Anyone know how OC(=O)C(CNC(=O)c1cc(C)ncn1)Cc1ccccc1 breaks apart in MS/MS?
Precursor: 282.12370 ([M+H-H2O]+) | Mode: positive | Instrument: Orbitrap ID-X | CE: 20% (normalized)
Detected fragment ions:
117.06942 71 C9H9+
138.06580 74 C6H8N3O+
139.04970 6
145.06436 100 C10H9O+
150.06587 11 C7H8N3O+
